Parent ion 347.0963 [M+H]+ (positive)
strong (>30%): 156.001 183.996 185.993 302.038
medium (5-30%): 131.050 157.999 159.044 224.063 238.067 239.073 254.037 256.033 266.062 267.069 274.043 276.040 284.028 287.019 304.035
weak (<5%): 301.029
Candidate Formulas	C11H10N10O4 (+1.1 ppm), C18H16ClFN2O2 (+1.7 ppm), C9H23N4O4PS2 (-2.3 ppm), C11H12F6N4O2 (+7.5 ppm), C11H21ClFN2O5P (+8.6 ppm); 99 CHNOPSFCl formulas within 10 ppm
Formula	C18H16ClFN2O2
Precursor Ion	C18H17ClFN2O2+
Neutral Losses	C2H7N (dimethylamine or ethylamine) to 302.038
Smiles	CN(C)Cc1c(C(=O)Nc2ccc(Cl)cc2F)oc2ccccc12
Instrument	Bruker timsTOF Pro 2
Collision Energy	40 eV
Ccs	183.3
